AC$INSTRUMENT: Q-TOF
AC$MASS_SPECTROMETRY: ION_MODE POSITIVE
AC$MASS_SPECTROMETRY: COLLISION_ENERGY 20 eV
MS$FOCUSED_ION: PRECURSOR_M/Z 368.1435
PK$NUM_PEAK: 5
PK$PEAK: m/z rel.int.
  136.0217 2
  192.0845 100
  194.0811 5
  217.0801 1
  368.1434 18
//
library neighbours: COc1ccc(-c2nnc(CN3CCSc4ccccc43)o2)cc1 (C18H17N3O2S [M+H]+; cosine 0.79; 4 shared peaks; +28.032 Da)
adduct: [M+H]+
formula: C20H21N3O2S
fragments: 192.0845 C11H14NS+
smiles: COc1ccccc1-c1nnc(CN2c3ccccc3SC(C)C2C)o1
